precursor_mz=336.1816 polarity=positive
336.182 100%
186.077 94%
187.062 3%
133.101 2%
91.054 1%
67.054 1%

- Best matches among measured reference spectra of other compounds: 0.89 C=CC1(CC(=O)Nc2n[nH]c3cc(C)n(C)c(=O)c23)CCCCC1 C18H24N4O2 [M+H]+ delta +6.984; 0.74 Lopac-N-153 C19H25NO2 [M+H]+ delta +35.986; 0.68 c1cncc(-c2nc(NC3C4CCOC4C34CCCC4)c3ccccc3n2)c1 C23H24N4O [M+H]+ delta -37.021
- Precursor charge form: [M+H]+
- Give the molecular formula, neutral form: C19H21N5O
- Identify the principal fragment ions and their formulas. 186.077 C9H8N5+
- Proposed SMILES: c1cnc(-n2cccn2)c(-c2noc(C3CC3C3CCCCC3)n2)c1
- Instrument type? Orbitrap ID-X
- CE: NCE 20%
